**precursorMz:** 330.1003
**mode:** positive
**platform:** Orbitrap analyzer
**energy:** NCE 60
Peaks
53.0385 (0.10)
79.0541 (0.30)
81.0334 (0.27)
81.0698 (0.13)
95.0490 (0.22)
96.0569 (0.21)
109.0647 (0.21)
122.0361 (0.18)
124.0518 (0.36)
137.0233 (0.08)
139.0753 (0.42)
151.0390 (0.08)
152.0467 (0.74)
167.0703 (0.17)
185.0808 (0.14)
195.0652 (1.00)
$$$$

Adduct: [M+H]+
Candidate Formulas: C14H19NO6S (-0.9 ppm), C12H16ClF4N3O (+3.7 ppm), C14H17ClFN3O3 (-3.7 ppm); 28 CHNOPSFCl formulas within 5 ppm
Formula: C14H19NO6S
Precursor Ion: C14H20NO6S+
Fragments: 195.0652 C10H11O4+, 152.0467 C8H8O3+, 139.0753 C8H11O2+
Smiles: COc1cc(C(=O)NC2CCS(=O)(=O)C2)cc(OC)c1OC
